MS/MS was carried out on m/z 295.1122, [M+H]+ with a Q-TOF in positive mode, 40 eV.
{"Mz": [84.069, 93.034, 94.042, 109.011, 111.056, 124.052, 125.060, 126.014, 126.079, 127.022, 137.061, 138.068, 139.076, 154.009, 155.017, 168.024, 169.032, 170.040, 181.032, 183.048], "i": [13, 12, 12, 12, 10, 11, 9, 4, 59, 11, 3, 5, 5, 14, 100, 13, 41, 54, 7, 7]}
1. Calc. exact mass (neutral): 294.1038
2. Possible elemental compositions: C19H15FO2 (-2.3 ppm), C12H12F2N6O (+2.9 ppm), C14H18N2O3S (+3.8 ppm), C17H14F4 (+6.0 ppm); 39 CHNOPSFCl formulas within 10 ppm
3. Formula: C14H18N2O3S
4. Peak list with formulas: 170.040 C8H10O2S+; 169.032 C8H9O2S+; 168.024 C8H8O2S+; 155.017 C7H7O2S+; 154.009 C7H6O2S+; 126.079 C6H10N2O+; 93.034 C6H5O+; 84.069 C4H8N2+
5. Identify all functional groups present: methoxy, thioether, benzene ring
6. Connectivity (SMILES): COc1ccc(SCc2nnc(C(C)C)o2)cc1OC
